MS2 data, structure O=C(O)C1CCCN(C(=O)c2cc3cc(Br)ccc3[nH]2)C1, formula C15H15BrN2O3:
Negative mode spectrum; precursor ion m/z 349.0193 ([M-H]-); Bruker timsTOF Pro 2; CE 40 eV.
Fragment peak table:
<pre>
(193.960,100%) C8H5BrN-
(305.029,51%) C14H14BrN2O-
(78.918,37%) Br-
(236.967,23%) C9H6BrN2O-
(349.019,4%) C15H14BrN2O3-
(218.957,3%) C9H4BrN2-
</pre>
CCS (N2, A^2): 172.1
